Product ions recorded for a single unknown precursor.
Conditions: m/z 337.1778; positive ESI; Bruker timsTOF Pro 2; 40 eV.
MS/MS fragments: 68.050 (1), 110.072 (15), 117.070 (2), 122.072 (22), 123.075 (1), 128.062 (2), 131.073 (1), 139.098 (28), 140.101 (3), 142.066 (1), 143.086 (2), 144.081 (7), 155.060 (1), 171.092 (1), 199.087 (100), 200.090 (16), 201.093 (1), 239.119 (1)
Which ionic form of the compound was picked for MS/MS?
[M+H]+
What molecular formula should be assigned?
C18H20N6O
Compound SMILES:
c1c(C)ccc(-c2cc(C(=O)NCc3nncn3C3CC3)n[nH]2)c1C
